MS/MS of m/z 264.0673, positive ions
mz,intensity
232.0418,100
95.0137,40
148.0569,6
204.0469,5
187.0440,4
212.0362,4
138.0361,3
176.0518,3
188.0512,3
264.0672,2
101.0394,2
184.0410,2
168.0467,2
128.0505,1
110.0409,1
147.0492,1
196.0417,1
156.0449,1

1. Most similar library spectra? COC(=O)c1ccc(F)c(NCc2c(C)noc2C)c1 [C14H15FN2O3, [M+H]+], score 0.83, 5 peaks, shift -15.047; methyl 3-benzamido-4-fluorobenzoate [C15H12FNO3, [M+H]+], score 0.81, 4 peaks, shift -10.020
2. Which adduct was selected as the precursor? [M+H]+
3. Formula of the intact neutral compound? C13H10FNO4
4. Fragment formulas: 232.0418 C12H7FNO3+; 204.0469 C11H7FNO2+; 187.0440 C11H6FNO+
5. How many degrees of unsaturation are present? 9
6. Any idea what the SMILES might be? COC(=O)c1ccc(F)c(NC(=O)c2ccoc2)c1
7. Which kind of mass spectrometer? Bruker timsTOF Pro 2
8. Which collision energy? 20/40/60 eV combined
9. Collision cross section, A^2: 157.1
